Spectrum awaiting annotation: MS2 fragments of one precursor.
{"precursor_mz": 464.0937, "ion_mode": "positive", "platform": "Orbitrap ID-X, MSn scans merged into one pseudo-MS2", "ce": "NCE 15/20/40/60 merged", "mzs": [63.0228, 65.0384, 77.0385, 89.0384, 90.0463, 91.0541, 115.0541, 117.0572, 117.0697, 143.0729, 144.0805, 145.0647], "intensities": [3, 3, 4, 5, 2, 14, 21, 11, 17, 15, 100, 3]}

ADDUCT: [M+H]+
FORMULA: C20H21N3O6S2
CLASS: Benzene and substituted derivatives / Sulfanilides
SMILES: COc1ccc(N2C(=O)CCS2(=O)=O)cc1S(=O)(=O)NCCc1c[nH]c2ccccc12
